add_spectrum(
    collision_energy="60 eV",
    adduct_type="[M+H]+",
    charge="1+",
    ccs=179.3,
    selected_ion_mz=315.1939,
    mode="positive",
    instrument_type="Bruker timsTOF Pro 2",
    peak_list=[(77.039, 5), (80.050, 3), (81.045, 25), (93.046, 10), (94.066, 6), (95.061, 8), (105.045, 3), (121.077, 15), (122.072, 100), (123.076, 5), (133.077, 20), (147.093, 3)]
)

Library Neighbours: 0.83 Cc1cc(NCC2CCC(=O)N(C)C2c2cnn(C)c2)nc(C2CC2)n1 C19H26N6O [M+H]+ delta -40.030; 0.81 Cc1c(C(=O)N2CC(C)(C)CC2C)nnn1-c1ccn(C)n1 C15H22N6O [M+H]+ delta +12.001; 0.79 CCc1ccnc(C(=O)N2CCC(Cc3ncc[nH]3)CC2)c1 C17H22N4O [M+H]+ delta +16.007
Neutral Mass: 314.1855
Formula: C16H22N6O
Precursor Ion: C16H23N6O+
Fragments: 133.077 C8H9N2+; 122.072 C6H8N3+; 121.077 C7H9N2+; 95.061 C5H7N2+; 94.066 C6H8N+; 93.046 C5H5N2+; 81.045 C4H5N2+; 80.050 C5H6N+
Smiles: Cc1nccc(NCC2CCC(=O)N(C)C2c2cnn(C)c2)n1
Name: (5R,6S)-1-methyl-6-(1-methyl-1H-pyrazol-4-yl)-5-{[(2-methylpyrimidin-4-yl)amino]methyl}piperidin-2-one
